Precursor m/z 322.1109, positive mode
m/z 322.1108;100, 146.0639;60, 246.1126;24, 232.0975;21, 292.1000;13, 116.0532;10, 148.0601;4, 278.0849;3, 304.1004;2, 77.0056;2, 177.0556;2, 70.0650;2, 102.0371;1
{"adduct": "[M+H]+", "formula": "C16H19NO4S", "fragments": "246.1126 C14H16NO3+, 232.0975 C13H14NO3+, 146.0639 C6H12NOS+", "groups": "tertiary amine, benzene ring", "smiles": "Cc1cc(=O)oc2cc(OCCN3CCS(=O)CC3)ccc12", "instrument": "Bruker timsTOF Pro 2", "collision_energy": "20 eV", "ccs": "181.9"}
